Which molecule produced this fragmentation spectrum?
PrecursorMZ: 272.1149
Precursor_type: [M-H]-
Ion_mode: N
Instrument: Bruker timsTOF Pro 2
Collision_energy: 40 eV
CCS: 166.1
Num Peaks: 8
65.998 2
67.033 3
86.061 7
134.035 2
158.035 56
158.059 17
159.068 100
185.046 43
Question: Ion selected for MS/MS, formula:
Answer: C13H14N5O2-
Question: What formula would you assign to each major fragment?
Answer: 185.046 C9H5N4O-; 159.068 C8H7N4-; 158.035 C8H4N3O-
Question: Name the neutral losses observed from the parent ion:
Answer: C4H9NO (morpholine) to 185.046
Question: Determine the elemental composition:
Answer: C13H15N5O2
Question: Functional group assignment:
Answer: urea; pyridine; morpholine; pyrazole
Question: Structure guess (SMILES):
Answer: O=C(Nc1ccc(-n2cccn2)nc1)N1CCOCC1
